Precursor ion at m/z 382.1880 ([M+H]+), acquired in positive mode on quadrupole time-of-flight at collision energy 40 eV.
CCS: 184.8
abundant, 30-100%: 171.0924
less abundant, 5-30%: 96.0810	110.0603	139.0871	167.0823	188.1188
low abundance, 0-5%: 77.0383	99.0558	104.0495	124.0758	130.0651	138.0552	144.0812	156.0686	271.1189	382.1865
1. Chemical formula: C20H23N5O3
2. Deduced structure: CC1(C2CC2)NC(=O)N(CC(=O)NCCc2cnn(-c3ccccc3)c2)C1=O
